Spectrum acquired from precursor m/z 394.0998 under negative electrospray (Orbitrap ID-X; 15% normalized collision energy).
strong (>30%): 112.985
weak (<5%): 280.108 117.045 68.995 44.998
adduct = [M+Cl]-
formula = C18H21N3O3S
precursor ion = C18H21ClN3O3S-
smiles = COc1cccnc1C(=O)Nc1cccc(CN=S2(=O)CCCC2)c1
